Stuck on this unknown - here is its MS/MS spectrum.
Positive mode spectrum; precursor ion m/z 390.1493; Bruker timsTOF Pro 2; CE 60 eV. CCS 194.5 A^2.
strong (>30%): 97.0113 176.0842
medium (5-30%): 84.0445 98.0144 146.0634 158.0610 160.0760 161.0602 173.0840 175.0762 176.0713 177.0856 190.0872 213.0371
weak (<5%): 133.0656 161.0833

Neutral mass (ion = [M+H]+): 390.1493 - 1.0073 = 389.1420 Da.
109 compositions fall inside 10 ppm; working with C19H23N3O4S (+2.8 ppm; RDBE 10).
The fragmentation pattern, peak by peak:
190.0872 C11H12NO2+, loss of C8H12N2O2S
176.0713 C10H10NO2+, loss of C9H14N2O2S
173.0840 C11H11NO+, loss of C8H13N2O3S
161.0602 C10H9O2+, loss of C9H15N3O2S
158.0610 C10H8NO+, loss of C9H16N2O3S
97.0113 C5H5S+, loss of C14H19N3O4
84.0445 C4H6NO+, loss of C15H18N2O3S
Structural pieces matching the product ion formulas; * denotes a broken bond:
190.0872 *C1c2cc(OC)c(OC)cc2CCN1*
161.0602 *CCc1cc(OC)c(OC)cc1*
97.0113 *C(*)c1cccs1
It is {3-[6,7-dimethoxy-1-(thiophen-2-yl)-1,2,3,4-tetrahydroisoquinolin-2-yl]propanoyl}urea, C19H23N3O4S; SMILES string COc1cc2c(cc1OC)C(c1cccs1)N(CCC(=O)NC(N)=O)CC2.
Some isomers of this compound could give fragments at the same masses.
